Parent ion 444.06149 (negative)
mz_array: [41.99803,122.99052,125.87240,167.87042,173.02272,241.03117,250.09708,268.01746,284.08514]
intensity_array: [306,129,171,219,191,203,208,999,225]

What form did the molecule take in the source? [M+Cl]-. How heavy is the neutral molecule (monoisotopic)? 409.0919. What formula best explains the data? C21H19N3O2S2. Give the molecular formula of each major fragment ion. 122.99052 C6H3OS-, 41.99803 CNO-. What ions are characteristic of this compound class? 41.99803 = cyanate. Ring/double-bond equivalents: 14. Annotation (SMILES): CC(C)N1C(=O)c2cccnc2Sc2cc(NC(=O)Cc3ccsc3)ccc21. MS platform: Orbitrap ID-X. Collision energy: NCE 60%.
